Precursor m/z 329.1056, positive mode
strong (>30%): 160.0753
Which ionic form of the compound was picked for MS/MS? [M+H]+. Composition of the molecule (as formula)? C18H17ClN2O2. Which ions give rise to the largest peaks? 160.0753 C10H10NO+. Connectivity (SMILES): O=C(Cc1ccc(Cl)cc1)NC1CC(=O)N(c2ccccc2)C1. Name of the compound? 2-(4-chlorophenyl)-N-(5-oxo-1-phenylpyrrolidin-3-yl)acetamide. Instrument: Orbitrap ID-X. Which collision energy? NCE 30.
